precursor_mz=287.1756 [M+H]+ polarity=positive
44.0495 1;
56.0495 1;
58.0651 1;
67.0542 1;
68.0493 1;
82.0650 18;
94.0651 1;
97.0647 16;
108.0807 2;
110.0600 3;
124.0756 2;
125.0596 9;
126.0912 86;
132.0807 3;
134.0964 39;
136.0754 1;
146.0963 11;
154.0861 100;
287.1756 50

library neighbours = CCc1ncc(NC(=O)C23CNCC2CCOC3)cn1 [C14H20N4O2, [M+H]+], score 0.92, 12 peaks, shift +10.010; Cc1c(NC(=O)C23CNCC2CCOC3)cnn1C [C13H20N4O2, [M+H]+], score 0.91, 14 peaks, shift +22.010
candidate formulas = C8H24FN6O2P (+0.3 ppm), C9H24ClFN6O (-0.3 ppm), C17H22N2O2 (+0.7 ppm); 9 CHNOPSFCl formulas within 5 ppm
formula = C17H22N2O2
fragments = 154.0861 C8H12NO2+, 146.0963 C10H12N+, 134.0964 C9H12N+, 126.0912 C7H12NO+, 125.0596 C7H9O2+, 110.0600 C6H8NO+, 97.0647 C6H9O+, 82.0650 C5H8N+
smiles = O=C(N1CCc2ccccc2C1)C12CNCC1CCOC2
instrument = Orbitrap ID-X
collision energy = NCE 30%
